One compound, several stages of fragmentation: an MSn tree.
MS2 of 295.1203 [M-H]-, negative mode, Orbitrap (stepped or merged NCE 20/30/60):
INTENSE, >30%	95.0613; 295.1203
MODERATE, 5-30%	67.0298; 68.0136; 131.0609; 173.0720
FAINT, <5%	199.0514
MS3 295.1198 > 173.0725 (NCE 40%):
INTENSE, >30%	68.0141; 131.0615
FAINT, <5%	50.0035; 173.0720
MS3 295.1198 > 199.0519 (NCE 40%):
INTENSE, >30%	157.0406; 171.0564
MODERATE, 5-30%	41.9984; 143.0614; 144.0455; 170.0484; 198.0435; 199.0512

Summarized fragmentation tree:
C16H15N4O2- -(C6H6N2O)-> C10H9N2O-
C16H15N4O2- -(C5H8N2)-> C11H7N2O2-
- Formula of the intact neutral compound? C16H16N4O2
- Output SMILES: CCn1cc(C(=O)Nc2cc(-c3ncco3)ccc2C)cn1
